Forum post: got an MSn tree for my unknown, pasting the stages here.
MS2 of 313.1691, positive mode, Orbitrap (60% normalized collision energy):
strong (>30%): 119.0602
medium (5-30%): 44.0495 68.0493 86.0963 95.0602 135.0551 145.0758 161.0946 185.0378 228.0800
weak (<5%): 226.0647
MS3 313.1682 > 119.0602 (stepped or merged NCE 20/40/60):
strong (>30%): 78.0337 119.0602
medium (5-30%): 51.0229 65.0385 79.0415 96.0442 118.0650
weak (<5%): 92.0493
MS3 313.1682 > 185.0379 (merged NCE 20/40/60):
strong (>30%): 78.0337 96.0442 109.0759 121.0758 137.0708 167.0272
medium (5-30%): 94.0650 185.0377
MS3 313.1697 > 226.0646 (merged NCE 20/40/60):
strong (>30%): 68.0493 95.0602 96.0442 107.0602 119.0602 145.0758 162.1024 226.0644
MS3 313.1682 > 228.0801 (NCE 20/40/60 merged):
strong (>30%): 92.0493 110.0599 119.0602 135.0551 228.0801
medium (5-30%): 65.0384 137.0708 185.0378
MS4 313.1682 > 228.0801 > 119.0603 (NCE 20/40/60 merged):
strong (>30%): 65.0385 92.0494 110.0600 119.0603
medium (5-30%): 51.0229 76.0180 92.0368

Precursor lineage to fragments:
C14H25N4O2S+ -(C7H18N2O2S)-> C7H7N2+
C14H25N4O2S+ -(C7H16N2)-> C7H9N2O2S+
C14H25N4O2S+ -(C5H13N)-> C9H12N3O2S+
C14H25N4O2S+ -(C5H11N)-> C9H14N3O2S+ -(C2H7NO2S)-> C7H7N2+
Adduct: [M+H]+
Formula: C14H24N4O2S
Smiles: CCNS(=O)(=O)c1cccnc1N1CCN(C(C)C)CC1
